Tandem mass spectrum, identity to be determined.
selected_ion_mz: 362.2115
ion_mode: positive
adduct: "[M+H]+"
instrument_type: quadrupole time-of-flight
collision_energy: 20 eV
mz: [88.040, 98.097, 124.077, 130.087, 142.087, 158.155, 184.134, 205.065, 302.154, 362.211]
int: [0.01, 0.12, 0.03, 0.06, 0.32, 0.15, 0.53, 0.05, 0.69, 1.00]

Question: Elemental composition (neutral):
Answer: C16H31N3O4S
Question: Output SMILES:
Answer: CCCOC1CCCN(C(=O)NCC2CCN(S(C)(=O)=O)C2)CC1
